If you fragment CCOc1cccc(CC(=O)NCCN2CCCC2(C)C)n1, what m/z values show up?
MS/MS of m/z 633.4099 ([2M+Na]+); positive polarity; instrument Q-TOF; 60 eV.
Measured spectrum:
{"mz": [165.1380, 186.0537, 186.0693, 328.2007], "relInt": [0.602, 1.000, 0.197, 0.754], "ion": ["C10H17N2+", "C9H9NNaO2+", "", "C17H27N3NaO2+"]}
Collision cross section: 262.0
